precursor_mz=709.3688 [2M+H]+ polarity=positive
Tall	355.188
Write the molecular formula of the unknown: C18H22N6O2
Instrument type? Bruker timsTOF Pro 2
Which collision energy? 20 eV
Collision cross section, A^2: 258.3
